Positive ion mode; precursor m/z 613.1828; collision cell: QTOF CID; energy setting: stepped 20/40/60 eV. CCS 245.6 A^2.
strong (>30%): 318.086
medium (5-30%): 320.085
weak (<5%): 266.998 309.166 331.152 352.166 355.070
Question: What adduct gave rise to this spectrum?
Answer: [2M+Na]+
Question: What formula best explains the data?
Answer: C11H16F3N3OS
